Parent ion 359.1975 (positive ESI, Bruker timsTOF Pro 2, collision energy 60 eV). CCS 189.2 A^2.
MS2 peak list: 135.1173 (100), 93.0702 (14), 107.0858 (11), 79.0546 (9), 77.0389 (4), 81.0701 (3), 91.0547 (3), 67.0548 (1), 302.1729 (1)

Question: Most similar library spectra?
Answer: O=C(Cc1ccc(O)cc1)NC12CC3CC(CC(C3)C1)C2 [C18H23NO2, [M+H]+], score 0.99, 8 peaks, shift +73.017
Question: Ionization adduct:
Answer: [M+H]+
Question: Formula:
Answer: C20H26N2O4
Question: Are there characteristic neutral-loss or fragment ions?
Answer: 77.0389 = phenyl
Question: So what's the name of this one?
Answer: N-[3-(carbamoylmethoxy)-4-methoxyphenyl]adamantane-1-carboxamide
Question: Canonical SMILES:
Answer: C1C2CC3CC(C2)CC1(C(=O)Nc1ccc(OC)c(OCC(N)=O)c1)C3
